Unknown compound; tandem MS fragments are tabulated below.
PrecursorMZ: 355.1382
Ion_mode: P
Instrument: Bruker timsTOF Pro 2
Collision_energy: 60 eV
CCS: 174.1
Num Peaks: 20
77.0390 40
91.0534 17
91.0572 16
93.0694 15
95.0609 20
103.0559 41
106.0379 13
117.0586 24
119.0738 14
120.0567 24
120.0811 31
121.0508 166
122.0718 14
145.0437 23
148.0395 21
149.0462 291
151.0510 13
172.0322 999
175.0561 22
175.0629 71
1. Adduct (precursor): [M+H]+
2. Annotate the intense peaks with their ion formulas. 172.0322 C6H4F2N3O+, 149.0462 C6H5N4O+, 121.0508 C5H5N4+
3. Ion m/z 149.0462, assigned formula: C6H5N4O+
4. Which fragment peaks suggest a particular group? 77.0390 = phenyl
5. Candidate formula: C16H17F3N4O2
6. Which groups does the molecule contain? urea, benzene ring, morpholine, pyrazole, trifluoromethyl
7. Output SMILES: FC(F)(F)c1nn(C)cc1NC(=O)N1CCOCC1c1ccccc1
